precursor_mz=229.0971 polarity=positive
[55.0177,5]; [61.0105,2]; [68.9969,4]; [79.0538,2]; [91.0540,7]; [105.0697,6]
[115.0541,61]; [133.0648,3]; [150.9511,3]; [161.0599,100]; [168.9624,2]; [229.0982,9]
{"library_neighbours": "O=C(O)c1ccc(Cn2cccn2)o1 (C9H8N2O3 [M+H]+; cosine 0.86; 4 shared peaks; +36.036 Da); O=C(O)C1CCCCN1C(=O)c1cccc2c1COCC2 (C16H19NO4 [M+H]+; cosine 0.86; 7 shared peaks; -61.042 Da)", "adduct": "[M+H]+", "formula": "C13H12N2O2", "fragments": "161.0599 C10H9O2+; 133.0648 C9H9O+; 115.0541 C9H7+; 105.0697 C8H9+; 91.0540 C7H7+; 68.9969 C3HO2+; 55.0177 C3H3O+", "class": "Phenylpropanoids and polyketides > Cinnamic acids and derivatives > Cinnamic acids", "groups": "carboxylic acid, benzene ring, imidazole", "smiles": "c1cc(C=CC(=O)O)ccc1Cn1ccnc1", "name": "ozagrel", "instrument": "Orbitrap ID-X", "collision_energy": "merged NCE 20/30/60"}
